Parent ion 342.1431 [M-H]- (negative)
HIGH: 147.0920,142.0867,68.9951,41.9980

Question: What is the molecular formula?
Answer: C16H20F3N3O2
Question: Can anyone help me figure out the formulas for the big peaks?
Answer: 68.9951 CF3-, 41.9980 CNO-
Question: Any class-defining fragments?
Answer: 41.9980 = cyanate
Question: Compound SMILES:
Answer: O=C(Nc1ccc(C2CCC2)cn1)N1CCC(O)(C(F)(F)F)CC1
Question: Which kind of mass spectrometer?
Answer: Orbitrap ID-X
Question: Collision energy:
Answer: NCE 30%
